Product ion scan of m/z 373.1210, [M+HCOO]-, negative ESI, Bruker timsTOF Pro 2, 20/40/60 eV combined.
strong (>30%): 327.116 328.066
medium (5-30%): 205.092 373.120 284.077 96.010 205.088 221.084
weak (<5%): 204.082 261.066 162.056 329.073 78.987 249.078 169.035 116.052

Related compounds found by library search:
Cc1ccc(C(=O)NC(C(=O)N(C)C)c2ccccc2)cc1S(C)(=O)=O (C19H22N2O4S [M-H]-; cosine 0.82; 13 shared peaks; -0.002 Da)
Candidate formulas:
C18H17FN2O3 (+1.5 ppm), C16H19F3N2S (+2.1 ppm), C13H17F5N2O2 (+5.4 ppm), C26H16 (-7.3 ppm), C11H20N8S2 (-7.4 ppm); 58 CHNOPSFCl formulas within 10 ppm
From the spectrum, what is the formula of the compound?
C18H17FN2O3
Assign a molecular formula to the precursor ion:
C19H18FN2O5-
Which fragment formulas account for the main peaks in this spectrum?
327.116 C18H16FN2O3-; 284.077 C16H11FNO3-; 162.056 C9H8NO2-
Determine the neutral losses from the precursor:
CH2O2 (formic acid from the adduct) to 327.116
What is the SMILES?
N1(CC(=O)NCc2cccc(F)c2)C(=O)C2C3C=CC(C3)C2C1=O
